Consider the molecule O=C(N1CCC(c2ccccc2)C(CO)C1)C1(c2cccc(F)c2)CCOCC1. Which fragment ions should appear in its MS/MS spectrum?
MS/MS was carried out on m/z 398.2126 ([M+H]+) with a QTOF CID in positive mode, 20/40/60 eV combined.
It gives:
High (> 30 %): 109.046 [C7H6F+], 149.077 [C10H10F+], 179.088 [C11H12FO+], 398.215 [C24H29FNO3+] | Mid (5–30 %): 121.046 [C8H6F+], 123.062 [C8H8F+], 135.062 [C9H8F+], 146.054 [C10H7F+], 161.077 [C11H10F+], 192.139, 380.204 [C24H27FNO2+] | Low (≤ 5 %): 103.055, 129.071, 133.046 [C9H6F+], 134.053 [C9H7F+], 151.093 [C10H12F+], 174.129
Ion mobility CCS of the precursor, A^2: 190.8
